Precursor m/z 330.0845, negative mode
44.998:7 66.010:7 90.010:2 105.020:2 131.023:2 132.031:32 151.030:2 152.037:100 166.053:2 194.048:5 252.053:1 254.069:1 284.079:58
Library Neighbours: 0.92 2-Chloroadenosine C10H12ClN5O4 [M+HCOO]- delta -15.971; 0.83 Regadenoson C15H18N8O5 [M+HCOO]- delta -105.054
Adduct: [M+HCOO]-
Formula: C10H12FN5O4
Precursor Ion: C11H13FN5O6-
Neutral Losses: CH2O2 (formic acid from the adduct) to 284.079
Class: Nucleosides, nucleotides, and analogues > Purine nucleosides
Name: Fludarabine
Smiles: Nc1nc(F)nc2c1ncn2C1OC(CO)C(O)C1O
Instrument: Orbitrap ID-X, MSn scans merged into one pseudo-MS2
Collision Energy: merged NCE 15/20/40/60
